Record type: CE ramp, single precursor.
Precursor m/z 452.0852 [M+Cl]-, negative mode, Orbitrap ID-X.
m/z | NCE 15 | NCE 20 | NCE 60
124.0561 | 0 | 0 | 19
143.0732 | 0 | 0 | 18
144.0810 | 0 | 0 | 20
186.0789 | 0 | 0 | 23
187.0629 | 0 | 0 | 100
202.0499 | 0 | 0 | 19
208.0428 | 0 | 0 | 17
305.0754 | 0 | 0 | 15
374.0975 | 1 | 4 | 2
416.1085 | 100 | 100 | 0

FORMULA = C20H20FN3O4S
NAME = N-(4-{3-[(4-FLUORO-2-METHYLPHENYL)SULFAMOYL]-4-METHYLPHENYL}-3-METHYL-1,2-OXAZOL-5-YL)ACETAMIDE
SMILES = CC(=O)Nc1onc(C)c1-c1ccc(C)c(S(=O)(=O)Nc2ccc(F)cc2C)c1
